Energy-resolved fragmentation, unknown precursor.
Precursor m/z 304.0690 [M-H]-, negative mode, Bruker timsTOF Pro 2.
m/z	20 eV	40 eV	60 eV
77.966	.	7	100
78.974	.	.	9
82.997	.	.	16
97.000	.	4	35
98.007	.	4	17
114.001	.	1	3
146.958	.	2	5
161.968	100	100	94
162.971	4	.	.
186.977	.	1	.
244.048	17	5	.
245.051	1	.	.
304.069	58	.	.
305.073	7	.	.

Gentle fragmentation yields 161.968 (C4H4NO2S2-) as the main ion, while stronger fragmentation makes 77.966 (NO2S-) the main ion.
1. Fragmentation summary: 244.048 C10H14NO2S2-, 161.968 C4H4NO2S2-, 82.997 C4H3S-, 77.966 NO2S-
2. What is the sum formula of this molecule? C12H19NO4S2
3. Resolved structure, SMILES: CC(C)(C)CC(CC(=O)O)NS(=O)(=O)c1ccsc1
